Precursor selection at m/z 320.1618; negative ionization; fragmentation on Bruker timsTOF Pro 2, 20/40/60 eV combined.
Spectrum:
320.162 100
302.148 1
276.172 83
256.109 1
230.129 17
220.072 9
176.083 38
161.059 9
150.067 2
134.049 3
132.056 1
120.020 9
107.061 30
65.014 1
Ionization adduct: [M-H]-. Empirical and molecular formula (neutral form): C16H23N3O4. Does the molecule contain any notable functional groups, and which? carboxylic acid, amide, pyrazole. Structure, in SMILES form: CCOC1CC(NC(=O)c2cc(C3CC3)[nH]n2)(C(=O)O)C1(C)C. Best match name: 1-(5-cyclopropyl-1H-pyrazole-3-amido)-3-ethoxy-2,2-dimethylcyclobutane-1-carboxylic acid.
